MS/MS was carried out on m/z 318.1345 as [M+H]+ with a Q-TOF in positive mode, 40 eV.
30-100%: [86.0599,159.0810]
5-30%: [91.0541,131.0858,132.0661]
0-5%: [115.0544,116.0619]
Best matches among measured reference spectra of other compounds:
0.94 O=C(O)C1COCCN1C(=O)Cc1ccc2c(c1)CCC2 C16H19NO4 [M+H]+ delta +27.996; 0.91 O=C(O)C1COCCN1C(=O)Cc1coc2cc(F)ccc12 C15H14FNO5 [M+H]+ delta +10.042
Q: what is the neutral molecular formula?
C17H19NO5
Rings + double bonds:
9
Annotated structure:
Cc1ccc2c(CC(=O)N3CCOCC3C(=O)O)coc2c1C
Which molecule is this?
4-[2-(6,7-dimethyl-1-benzofuran-3-yl)acetyl]morpholine-3-carboxylic acid
